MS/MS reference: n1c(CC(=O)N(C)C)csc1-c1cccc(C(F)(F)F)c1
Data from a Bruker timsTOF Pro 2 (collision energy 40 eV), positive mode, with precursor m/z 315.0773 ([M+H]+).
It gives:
high: m/z 242.025
mid: m/z 70.996
low: m/z 172.037, 270.021
